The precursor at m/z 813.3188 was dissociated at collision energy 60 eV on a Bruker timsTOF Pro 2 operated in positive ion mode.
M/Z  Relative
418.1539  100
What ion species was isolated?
[2M+Na]+
Identify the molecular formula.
C22H22FN3O3
What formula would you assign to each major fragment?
418.1539 C22H22FN3NaO3+
